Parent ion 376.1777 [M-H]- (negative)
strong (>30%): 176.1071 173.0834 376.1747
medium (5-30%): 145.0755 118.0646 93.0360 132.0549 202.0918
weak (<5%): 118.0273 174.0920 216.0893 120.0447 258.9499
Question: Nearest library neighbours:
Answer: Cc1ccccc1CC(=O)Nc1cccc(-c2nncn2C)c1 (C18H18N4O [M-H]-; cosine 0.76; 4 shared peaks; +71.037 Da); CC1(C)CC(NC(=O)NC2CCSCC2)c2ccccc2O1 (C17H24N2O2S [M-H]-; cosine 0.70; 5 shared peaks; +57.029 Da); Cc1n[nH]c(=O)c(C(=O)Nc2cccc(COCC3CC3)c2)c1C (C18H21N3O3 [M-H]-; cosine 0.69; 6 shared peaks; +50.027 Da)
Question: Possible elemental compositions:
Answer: C21H23N5O2 (-0.5 ppm), C19H22F3N5 (+6.0 ppm), C18H27N5O2S (-9.5 ppm); 57 CHNOPSFCl formulas within 10 ppm
Question: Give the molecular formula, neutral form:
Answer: C21H23N5O2
Question: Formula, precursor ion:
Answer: C21H22N5O2-
Question: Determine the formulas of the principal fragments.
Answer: 216.0893 C10H10N5O-, 176.1071 C11H14NO-, 174.0920 C11H12NO-, 173.0834 C9H9N4-, 145.0755 C9H9N2-, 120.0447 C7H6NO-, 118.0646 C8H8N-, 93.0360 C6H5O-
Question: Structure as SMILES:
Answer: CC1(C)CC(NC(=O)Nc2ccn(Cc3ccncc3)n2)c2ccccc2O1
Question: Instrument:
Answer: Bruker timsTOF Pro 2
Question: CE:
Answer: 20 eV
Question: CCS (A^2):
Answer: 205.3
